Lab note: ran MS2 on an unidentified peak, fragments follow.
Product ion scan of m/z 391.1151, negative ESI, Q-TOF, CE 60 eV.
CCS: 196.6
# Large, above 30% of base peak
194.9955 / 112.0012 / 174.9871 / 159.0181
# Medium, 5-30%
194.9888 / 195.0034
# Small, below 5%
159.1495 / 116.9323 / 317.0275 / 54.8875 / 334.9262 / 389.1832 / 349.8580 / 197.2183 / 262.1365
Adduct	[M-H]-
Neutral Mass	392.1227
Precursor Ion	C16H19ClF3N4O2-
Fragments	174.9871 C6H2ClF2N2-, 159.0181 C6H2F3N2-
Formula	C16H20ClF3N4O2
Rdbe	7
Groups	amide; pyridine; piperidine; trifluoromethyl; aryl chloride
Smiles	CNC(=O)C1CCCCN1C(=O)CCNc1ncc(C(F)(F)F)cc1Cl
